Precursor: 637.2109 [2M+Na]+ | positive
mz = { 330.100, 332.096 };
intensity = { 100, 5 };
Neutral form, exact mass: 307.1103. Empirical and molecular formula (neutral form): C13H17N5O2S. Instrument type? Bruker timsTOF Pro 2. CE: 20 eV. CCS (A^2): 248.9.
